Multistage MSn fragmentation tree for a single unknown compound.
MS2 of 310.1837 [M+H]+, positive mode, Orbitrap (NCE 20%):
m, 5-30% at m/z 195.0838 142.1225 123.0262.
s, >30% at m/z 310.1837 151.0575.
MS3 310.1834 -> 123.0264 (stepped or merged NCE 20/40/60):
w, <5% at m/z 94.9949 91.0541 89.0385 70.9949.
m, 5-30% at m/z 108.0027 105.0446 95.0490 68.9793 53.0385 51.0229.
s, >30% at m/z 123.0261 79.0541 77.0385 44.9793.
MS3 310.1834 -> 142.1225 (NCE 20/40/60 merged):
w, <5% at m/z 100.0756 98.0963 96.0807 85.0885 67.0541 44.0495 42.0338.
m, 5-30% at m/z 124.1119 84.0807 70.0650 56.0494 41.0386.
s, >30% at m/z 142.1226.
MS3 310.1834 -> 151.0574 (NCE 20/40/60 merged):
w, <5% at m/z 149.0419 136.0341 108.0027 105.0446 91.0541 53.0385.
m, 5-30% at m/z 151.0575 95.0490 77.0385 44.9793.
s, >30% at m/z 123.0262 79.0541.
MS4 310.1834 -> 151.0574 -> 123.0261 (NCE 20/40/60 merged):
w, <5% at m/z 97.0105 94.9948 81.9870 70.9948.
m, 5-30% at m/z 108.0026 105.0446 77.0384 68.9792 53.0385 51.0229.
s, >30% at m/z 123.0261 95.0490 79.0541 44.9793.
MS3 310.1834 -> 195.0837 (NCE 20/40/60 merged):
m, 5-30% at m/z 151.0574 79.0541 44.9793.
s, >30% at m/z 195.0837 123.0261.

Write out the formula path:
C17H28NO2S+ -(C10H21NO2)-> C7H7S+
C17H28NO2S+ -(C9H12OS)-> C8H16NO+
C17H28NO2S+ -(C8H17NO2)-> C9H11S+ -(C2H4)-> C7H7S+
C17H28NO2S+ -(C6H13NO)-> C11H15OS+
formula: C17H27NO2S
smiles: Cc1ccc(SCCOCCN2CC(C)OC(C)C2)cc1
